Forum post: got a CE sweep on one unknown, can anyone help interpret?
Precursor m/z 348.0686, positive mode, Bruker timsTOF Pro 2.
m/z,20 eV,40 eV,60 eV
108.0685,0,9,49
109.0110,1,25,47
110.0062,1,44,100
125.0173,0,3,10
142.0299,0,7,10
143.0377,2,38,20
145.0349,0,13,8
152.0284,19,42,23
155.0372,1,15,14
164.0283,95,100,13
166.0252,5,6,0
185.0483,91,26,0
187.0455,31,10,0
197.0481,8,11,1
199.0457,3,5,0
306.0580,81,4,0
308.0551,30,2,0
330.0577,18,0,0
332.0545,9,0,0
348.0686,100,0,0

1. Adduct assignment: [M+H]+
2. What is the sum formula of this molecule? C15H14ClN5OS
3. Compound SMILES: CC(=O)Nc1ccc(Cl)c(NCc2nc(-c3cccs3)n[nH]2)c1
